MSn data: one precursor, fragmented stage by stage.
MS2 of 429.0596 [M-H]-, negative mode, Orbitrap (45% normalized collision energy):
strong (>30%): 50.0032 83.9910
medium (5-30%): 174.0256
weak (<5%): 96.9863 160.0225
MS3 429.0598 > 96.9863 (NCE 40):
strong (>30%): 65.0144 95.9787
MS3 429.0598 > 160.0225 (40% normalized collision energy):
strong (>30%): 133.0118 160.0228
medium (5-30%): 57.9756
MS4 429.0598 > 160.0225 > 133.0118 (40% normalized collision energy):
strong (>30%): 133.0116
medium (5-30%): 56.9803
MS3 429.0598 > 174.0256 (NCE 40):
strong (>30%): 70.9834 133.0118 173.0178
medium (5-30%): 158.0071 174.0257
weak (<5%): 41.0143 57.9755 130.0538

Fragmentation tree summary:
C21H13N6OS2- -(C18H12N4OS)-> C3HN2S-
C21H13N6OS2- -(C12H7N5OS)-> C9H6NS- -(CHN)-> C8H5S-
1. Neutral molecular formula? C21H14N6OS2
2. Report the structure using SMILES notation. O=c1c(N=Nc2nccs2)c(-c2ccccc2)[nH]n1-c1nc(-c2ccccc2)cs1
3. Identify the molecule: BTSA1
